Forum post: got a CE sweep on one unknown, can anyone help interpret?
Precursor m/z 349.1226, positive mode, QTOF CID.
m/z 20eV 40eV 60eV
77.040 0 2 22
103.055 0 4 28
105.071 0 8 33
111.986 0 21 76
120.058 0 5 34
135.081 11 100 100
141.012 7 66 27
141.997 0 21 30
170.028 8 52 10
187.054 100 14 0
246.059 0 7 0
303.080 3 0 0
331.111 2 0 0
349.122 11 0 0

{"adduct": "[M+H]+", "fragments": "170.028 C7H8NO2S+; 141.997 C5H4NO2S+; 141.012 C5H5N2OS+; 135.081 C9H11O+; 120.058 C8H8O+; 111.986 C4H2NOS+; 105.071 C8H9+; 103.055 C8H7+", "formula": "C17H20N2O4S", "smiles": "CCOC(=O)c1csc(CNC(=O)Cc2ccc(C)c(OC)c2)n1", "name": "ethyl 2-{[2-(3-methoxy-4-methylphenyl)acetamido]methyl}-1,3-thiazole-4-carboxylate"}
